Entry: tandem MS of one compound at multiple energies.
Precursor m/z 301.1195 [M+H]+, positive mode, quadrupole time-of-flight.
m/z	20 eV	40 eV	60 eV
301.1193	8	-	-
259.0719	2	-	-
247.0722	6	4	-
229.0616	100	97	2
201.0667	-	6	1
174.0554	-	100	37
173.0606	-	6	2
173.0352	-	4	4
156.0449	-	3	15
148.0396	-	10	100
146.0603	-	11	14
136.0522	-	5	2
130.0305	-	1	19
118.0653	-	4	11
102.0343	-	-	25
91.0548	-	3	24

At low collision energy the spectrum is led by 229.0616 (C12H9N2O3+); at high energy, 148.0396 (C8H6NO2+) takes over.
Give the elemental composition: C16H16N2O4. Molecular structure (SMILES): O=C(OCC1CC1)c1cc(-c2ccc3c(c2)OCCO3)n[nH]1.
